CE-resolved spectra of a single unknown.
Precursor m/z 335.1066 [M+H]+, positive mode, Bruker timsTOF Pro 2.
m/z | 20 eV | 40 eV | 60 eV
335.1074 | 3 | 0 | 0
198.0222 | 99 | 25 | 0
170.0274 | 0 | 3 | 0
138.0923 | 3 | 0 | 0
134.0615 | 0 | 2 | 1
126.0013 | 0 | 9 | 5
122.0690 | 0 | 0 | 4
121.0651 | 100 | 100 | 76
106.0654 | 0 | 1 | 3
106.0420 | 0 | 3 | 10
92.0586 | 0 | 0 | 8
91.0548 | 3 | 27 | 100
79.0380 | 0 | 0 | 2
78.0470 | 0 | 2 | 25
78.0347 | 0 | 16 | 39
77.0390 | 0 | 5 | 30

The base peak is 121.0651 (C8H9O+) when the collision energy is low and 91.0548 (C7H7+) when it is high.
Q: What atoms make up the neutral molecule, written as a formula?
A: C16H18N2O4S
Q: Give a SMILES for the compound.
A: COc1cccc(CNC(=O)C(C)S(=O)(=O)c2ccccn2)c1
